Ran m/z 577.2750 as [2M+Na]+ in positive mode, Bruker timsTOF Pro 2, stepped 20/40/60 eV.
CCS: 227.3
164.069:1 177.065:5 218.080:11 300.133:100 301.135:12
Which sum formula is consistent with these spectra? C14H19N3O3. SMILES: Cc1cnn(CCC(=O)N2C3CCC2C(C(=O)O)C3)c1. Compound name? 7-[3-(4-methyl-1H-pyrazol-1-yl)propanoyl]-7-azabicyclo[2.2.1]heptane-2-carboxylic acid.
